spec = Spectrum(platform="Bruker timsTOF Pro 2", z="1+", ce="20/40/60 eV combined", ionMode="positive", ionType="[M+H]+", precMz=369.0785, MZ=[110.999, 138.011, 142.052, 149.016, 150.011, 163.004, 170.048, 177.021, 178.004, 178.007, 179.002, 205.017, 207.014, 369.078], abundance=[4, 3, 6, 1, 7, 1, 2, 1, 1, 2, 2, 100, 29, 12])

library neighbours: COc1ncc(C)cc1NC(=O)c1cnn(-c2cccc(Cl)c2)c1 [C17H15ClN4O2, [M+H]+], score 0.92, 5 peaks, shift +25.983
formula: C15H17ClN4O3S
fragments: 205.017 C10H6ClN2O+, 110.999 C6H4Cl+
smiles: CS(=O)(=O)NC1CCN(C(=O)c2cnn(-c3ccc(Cl)cc3)c2)C1
